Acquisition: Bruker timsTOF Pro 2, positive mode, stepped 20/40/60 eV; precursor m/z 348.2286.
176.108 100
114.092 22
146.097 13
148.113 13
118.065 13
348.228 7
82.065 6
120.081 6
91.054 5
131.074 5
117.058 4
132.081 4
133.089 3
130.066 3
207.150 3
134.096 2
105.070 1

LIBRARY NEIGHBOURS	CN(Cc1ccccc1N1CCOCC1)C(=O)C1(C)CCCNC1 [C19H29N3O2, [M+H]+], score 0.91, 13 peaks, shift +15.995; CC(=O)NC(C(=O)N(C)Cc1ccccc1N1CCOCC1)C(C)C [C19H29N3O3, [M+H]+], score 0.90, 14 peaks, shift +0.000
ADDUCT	[M+H]+
FORMULA	C19H29N3O3
DIAGNOSTIC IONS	91.054 = benzyl/tropylium
SMILES	COCC1(C(=O)N(C)Cc2ccccc2N2CCOCC2)CCCN1
